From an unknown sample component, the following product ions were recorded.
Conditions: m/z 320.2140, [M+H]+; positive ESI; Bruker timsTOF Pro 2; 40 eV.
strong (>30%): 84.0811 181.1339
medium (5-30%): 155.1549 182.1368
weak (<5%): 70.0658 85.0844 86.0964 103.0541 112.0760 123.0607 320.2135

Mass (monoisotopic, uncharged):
319.2060
PRECURSOR_FORMULA:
C18H27FN3O+
Annotate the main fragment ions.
181.1339 C10H17N2O+, 155.1549 C9H19N2+, 84.0811 C5H10N+
What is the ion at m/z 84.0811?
C5H10N+
Based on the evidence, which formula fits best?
C18H26FN3O
Unsaturation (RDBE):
7
Which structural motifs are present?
tertiary amine; urea; benzene ring; pyrrolidine; aryl fluoride
Inferred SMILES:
O=C(NCCc1cccc(F)c1)N1CCC(CN2CCCC2)C1
